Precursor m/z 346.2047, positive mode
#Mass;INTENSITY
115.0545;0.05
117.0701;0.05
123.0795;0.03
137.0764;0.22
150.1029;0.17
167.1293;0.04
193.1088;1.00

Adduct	[M+H]+
Candidate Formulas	C10H26ClF2N9 (+1.9 ppm), C18H24FN5O (+2.7 ppm), C12H26F3N5O3 (-3.9 ppm), C19H33Cl2N (-4.6 ppm), C13H24F5N5 (+6.5 ppm); 26 CHNOPSFCl formulas within 10 ppm
Formula	C18H24FN5O
Fragments	193.1088 C9H13N4O+; 167.1293 C8H15N4+; 150.1029 C8H12N3+; 137.0764 C9H10F+; 117.0701 C9H9+; 115.0545 C9H7+
Groups	urea, benzene ring, piperidine, aryl fluoride
Smiles	CC(NC(=O)N1CCC(c2nncn2C)CC1)c1ccc(C)c(F)c1
Instrument	Bruker timsTOF Pro 2
Collision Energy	40 eV
Ccs	176.0
